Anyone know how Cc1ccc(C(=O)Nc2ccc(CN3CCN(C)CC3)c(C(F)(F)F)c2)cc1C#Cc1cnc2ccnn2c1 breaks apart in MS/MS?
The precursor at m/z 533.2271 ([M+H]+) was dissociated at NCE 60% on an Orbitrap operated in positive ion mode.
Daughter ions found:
> 30 %: 260.082 [C16H10N3O+]. 5–30 %: 250.097, 232.087 [C15H10N3+], 231.079, 205.076, 178.065, 166.065, 101.107 [C5H13N2+]. ≤ 5 %: 192.068, 139.054, 99.092 [C5H11N2+], 58.065 [C3H8N+].
